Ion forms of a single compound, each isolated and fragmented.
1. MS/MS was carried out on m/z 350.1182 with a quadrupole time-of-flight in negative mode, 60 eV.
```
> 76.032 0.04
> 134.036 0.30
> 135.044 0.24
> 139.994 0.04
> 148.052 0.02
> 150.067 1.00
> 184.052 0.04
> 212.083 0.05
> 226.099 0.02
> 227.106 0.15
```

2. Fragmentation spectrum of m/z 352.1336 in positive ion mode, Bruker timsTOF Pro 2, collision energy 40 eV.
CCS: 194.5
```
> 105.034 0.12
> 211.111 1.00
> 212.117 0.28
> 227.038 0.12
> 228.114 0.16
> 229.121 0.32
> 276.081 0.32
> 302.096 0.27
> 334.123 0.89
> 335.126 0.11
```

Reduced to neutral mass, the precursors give 351.1255 from 350.1182 as [M-H]-; 351.1263 from 352.1336 as [M+H]+.
Formula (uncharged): C16H21N3O4S
Key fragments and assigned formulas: from the [M+H]+ precursor, 334.123 C16H20N3O3S+; 302.096 C15H16N3O2S+; 276.081 C13H14N3O2S+; 228.114 C13H14N3O+; 227.038 C10H11O4S+
SMILES: COCCS(=O)(=O)c1ccc(C(=O)Nc2cc(C(C)C)n[nH]2)cc1
